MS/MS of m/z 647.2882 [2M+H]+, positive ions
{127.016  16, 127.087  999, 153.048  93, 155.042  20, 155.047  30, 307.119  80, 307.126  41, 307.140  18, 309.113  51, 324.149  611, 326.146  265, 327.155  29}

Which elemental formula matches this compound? C16H22ClN3O2
Which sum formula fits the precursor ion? C32H45Cl2N6O4+
Substructures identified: amide, urea, benzene ring, piperidine, aryl chloride
Which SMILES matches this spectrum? CC(Cc1ccccc1Cl)C(=O)NC1CCN(C(N)=O)CC1
Compound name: 4-[3-(2-chlorophenyl)-2-methylpropanamido]piperidine-1-carboxamide
Which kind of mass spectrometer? Bruker timsTOF Pro 2
Collision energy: 20/40/60 eV combined
Collision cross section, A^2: 243.4
